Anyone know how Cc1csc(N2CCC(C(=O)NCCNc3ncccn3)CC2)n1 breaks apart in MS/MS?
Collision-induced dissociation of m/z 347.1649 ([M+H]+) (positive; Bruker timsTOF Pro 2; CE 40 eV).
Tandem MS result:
1) 96.0561 2
2) 112.0765 3
3) 115.0328 2
4) 122.0720 29
5) 127.0330 100
6) 138.0920 9
7) 153.0486 19
8) 165.0494 2
9) 179.0644 3
10) 180.0723 8
11) 181.0801 87
12) 191.0642 10
13) 208.0913 5
14) 209.0752 57
15) 252.1171 16
16) 347.1661 6
